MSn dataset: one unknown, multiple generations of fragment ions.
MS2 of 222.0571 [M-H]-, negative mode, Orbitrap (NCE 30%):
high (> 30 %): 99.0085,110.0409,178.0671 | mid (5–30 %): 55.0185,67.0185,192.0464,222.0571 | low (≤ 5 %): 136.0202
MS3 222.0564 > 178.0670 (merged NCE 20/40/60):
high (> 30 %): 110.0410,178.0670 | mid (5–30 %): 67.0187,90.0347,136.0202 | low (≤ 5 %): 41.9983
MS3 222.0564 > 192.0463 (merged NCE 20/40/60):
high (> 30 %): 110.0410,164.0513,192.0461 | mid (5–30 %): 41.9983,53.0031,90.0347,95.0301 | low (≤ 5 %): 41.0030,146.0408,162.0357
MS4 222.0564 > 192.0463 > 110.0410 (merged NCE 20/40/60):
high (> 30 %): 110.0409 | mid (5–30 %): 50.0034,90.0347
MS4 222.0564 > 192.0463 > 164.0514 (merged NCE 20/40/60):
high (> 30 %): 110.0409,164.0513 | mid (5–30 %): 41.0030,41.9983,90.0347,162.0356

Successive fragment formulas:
C11H9FNO3- -(CO2)-> C10H9FNO-
C11H9FNO3- -(CH2O)-> C10H7FNO2- -(C4H2O2)-> C6H5FN-
C11H9FNO3- -(CH2O)-> C10H7FNO2- -(CO)-> C9H7FNO-
1. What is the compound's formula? C11H10FNO3
2. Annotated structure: c1ccc(N2CC(C(=O)O)CC2=O)cc1F
3. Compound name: 1-(3-fluorophenyl)-5-oxopyrrolidine-3-carboxylic acid
